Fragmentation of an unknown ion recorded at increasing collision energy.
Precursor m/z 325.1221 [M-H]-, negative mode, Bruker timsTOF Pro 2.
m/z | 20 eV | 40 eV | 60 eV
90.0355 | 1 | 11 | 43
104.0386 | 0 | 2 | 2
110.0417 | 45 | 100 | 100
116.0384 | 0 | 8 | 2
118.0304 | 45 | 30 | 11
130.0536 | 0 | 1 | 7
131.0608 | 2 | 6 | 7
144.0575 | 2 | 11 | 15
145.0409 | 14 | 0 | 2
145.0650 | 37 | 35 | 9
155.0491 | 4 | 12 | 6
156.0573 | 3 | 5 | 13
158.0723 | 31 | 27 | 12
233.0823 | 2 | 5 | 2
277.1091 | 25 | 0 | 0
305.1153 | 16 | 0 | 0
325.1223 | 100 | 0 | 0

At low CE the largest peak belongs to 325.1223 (C16H14FN6O-); by high CE, 110.0417 (C6H5FN-) is largest.
Main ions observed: 305.1153 C16H13N6O-, 145.0409 C8H5N2O-, 118.0304 C7H4NO-, 110.0417 C6H5FN-, 90.0355 C6H4N-. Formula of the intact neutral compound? C16H15FN6O. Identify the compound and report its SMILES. Cc1nnnn1-c1cccc(NCC(=O)Nc2ccccc2F)c1.
